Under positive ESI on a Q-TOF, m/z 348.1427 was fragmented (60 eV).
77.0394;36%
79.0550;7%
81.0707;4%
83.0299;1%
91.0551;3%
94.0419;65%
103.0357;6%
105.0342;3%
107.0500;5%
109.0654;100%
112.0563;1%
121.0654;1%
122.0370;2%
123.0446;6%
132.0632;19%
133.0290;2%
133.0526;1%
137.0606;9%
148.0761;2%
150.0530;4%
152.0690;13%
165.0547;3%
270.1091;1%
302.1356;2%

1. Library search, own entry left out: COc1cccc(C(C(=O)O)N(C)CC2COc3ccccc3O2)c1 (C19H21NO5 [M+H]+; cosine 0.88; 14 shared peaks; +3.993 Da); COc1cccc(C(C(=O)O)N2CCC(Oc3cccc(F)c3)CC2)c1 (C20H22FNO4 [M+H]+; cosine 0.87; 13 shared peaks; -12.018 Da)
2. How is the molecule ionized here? [M+H]+
3. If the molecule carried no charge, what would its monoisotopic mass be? 347.1344
4. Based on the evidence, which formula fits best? C16H20F3NO4
5. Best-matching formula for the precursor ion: C16H21F3NO4+
6. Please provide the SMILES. COc1cccc(C(C(=O)O)N2CCC(OC)(C(F)(F)F)CC2)c1
7. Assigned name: 2-[4-methoxy-4-(trifluoromethyl)piperidin-1-yl]-2-(3-methoxyphenyl)acetic acid
